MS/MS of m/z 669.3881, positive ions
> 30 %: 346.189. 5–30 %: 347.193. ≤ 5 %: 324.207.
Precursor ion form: [2M+Na]+. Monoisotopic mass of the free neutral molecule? 323.1998. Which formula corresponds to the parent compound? C20H25N3O. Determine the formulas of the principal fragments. 346.189 C20H25N3NaO+. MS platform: Bruker timsTOF Pro 2. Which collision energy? 20/40/60 eV combined. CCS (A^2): 270.2.
